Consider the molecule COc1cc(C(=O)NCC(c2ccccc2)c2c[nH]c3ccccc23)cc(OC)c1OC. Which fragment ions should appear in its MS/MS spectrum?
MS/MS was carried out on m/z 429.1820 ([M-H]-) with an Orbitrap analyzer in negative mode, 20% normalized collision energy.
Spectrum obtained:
strong (>30%): 429.1804 [C26H25N2O4-]
medium (5-30%): 205.0888 210.0762 [C10H12NO4-] 220.0759
weak (<5%): 132.0451 [C8H6NO-] 192.0812 206.0967 [C15H12N-] 208.0606 [C10H10NO4-] 414.1573 [C25H22N2O4-]
